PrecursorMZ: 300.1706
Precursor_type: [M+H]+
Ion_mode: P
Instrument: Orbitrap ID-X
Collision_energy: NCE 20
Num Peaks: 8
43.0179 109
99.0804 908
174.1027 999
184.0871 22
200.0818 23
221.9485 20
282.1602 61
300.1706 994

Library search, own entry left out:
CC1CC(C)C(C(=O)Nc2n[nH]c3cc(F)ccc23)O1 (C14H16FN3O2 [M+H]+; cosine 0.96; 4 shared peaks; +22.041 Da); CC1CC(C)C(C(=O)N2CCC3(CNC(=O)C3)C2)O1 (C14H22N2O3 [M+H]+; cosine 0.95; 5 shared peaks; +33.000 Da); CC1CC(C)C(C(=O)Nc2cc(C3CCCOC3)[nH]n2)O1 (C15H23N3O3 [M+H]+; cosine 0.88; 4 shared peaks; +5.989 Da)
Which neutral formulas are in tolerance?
C17H21N3O2 (-0.2 ppm), C10H21N9S (-2.5 ppm), C12H22ClN7 (+2.7 ppm), C12H24F3N3S (-3.3 ppm); 12 CHNOPSFCl formulas within 5 ppm
Molecular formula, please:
C17H21N3O2
Determine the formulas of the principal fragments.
174.1027 C10H12N3+, 99.0804 C6H11O+, 43.0179 C2H3O+
What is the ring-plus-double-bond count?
9
Substructures:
amide, benzene ring, pyrazole
SMILES:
c1ccc(-n2cc(C)c(NC(=O)C3OC(C)CC3C)n2)cc1
